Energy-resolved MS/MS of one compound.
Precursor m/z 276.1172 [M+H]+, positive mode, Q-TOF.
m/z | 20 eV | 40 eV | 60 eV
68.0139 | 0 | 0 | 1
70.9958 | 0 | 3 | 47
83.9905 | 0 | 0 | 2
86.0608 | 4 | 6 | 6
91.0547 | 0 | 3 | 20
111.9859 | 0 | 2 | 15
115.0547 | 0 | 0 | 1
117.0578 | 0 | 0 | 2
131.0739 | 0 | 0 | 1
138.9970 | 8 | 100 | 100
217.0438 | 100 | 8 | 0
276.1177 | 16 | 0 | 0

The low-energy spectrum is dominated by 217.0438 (C11H9N2OS+), the high-energy spectrum by 138.9970 (C5H3N2OS+).
Elemental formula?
C14H17N3OS
Predicted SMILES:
CCN(C)C(=O)Nc1nc(Cc2ccccc2)cs1
